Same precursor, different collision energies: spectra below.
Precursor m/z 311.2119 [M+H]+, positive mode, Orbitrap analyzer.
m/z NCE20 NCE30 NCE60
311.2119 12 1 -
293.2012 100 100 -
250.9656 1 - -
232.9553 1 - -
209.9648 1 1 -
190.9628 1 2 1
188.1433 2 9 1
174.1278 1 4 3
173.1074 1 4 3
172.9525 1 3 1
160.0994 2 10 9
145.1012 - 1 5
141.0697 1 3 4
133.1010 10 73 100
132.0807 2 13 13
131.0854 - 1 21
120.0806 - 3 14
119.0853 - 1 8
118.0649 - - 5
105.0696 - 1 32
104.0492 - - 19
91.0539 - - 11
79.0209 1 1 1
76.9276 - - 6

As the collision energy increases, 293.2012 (C20H25N2+) gives way to 133.1010 (C10H13+) as the dominant ion.
Label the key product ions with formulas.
293.2012 C20H25N2+; 160.0994 C10H12N2+; 133.1010 C10H13+; 132.0807 C9H10N+; 131.0854 C10H11+; 120.0806 C8H10N+; 105.0696 C8H9+; 104.0492 C7H6N+
What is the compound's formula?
C20H26N2O
Connectivity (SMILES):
c1cccc(N2CCN(CC(O)c3ccc(C)cc3C)CC2)c1
Annotated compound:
1-(2,4-DIMETHYLPHENYL)-2-(4-PHENYLPIPERAZIN-1-YL)ETHAN-1-OL
